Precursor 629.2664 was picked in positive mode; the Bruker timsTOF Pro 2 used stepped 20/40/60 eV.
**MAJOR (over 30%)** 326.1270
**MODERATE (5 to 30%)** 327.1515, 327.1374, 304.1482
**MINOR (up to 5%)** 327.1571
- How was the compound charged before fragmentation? [2M+Na]+
- Molecular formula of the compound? C16H18FN3O2
- Elemental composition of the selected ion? C32H36F2N6NaO4+
- Note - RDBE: 9
